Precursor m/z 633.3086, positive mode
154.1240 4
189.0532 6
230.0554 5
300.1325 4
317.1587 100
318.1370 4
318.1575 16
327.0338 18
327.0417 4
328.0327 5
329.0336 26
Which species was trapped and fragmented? [2M+H]+
Enter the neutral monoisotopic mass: 316.1511
Give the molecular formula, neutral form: C14H19F3N4O
Give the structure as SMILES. C1(C(C)(C)C)NC(=O)CCC1Nc1nccc(C(F)(F)F)n1
Q: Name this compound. (5R,6S)-6-tert-butyl-5-{[4-(trifluoromethyl)pyrimidin-2-yl]amino}piperidin-2-one
Which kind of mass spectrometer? Bruker timsTOF Pro 2
Collision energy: 40 eV
CCS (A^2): 239.6
